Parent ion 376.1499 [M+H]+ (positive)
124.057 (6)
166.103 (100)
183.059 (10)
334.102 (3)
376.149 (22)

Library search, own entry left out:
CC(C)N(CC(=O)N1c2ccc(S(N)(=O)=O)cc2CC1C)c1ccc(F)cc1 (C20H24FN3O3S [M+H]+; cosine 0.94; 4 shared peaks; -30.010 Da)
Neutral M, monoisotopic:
375.1417
Which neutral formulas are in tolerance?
C13H21F4N3O5 (+2.4 ppm), C19H22FN3O2S (+2.5 ppm), C12H27Cl2N5O4 (-3.7 ppm), C12H22F4N5O2P (-5.6 ppm); 96 CHNOPSFCl formulas within 10 ppm
Candidate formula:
C19H22FN3O2S
Peak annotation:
183.059 C8H11N2OS+; 166.103 C10H13FN+; 124.057 C7H7FN+
Functional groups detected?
amide; aniline nitrogen; thioether; benzene ring; aryl fluoride
Structure, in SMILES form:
CC(C)N(CC(=O)Nc1ccccc1SCC(N)=O)c1ccc(F)cc1
MS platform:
Bruker timsTOF Pro 2
Which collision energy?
20 eV
Collision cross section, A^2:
190.0
